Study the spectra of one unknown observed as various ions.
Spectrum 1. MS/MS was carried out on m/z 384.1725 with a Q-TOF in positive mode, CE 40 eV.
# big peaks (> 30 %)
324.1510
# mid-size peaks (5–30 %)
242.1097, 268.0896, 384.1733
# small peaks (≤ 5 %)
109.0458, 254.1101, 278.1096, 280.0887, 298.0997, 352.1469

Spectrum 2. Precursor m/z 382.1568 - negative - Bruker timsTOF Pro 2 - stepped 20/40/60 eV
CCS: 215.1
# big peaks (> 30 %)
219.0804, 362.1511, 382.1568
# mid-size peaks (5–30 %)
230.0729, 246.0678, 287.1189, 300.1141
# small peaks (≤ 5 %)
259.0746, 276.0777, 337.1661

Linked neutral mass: 383.1652 from 384.1725 as [M+H]+; 383.1641 from 382.1568 as [M-H]-
formula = C21H22FN3O3
fragments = from the [M-H]- precursor, 362.1511 C21H20N3O3-, 300.1141 C19H14N3O-, 276.0777 C16H10N3O2-, 246.0678 C15H8N3O-
name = N-{2-[(2-fluorophenyl)methyl]-1H-1,3-benzodiazol-5-yl}-2-methoxy-2-(oxolan-3-yl)acetamide
smiles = C(OC)(C(=O)Nc1ccc2[nH]c(Cc3ccccc3F)nc2c1)C1CCOC1
